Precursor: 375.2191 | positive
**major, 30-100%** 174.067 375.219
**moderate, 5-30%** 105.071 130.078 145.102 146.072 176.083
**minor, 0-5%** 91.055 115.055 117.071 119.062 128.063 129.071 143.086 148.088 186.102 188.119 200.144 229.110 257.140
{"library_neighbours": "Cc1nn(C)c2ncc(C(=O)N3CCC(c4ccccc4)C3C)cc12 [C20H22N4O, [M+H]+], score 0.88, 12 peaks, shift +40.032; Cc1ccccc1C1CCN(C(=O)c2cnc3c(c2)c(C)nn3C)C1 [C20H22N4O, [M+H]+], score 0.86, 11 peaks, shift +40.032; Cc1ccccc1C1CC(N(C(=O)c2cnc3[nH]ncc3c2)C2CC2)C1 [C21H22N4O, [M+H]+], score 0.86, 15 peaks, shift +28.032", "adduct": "[M+H]+", "neutral_mass": "374.2107", "candidate_formulas": "C13H27FN10S (-1.8 ppm), C22H31ClN2O (-1.8 ppm), C23H26N4O (+3.1 ppm), C20H36ClO2P (-6.2 ppm); 50 CHNOPSFCl formulas within 10 ppm", "formula": "C23H26N4O", "smiles": "Cc1ccccc1C1CC(N(C(=O)c2cnc3c(c2)c(C)nn3C)C2CC2)C1", "instrument": "Bruker timsTOF Pro 2", "collision_energy": "stepped 20/40/60 eV", "ccs": "198.9"}
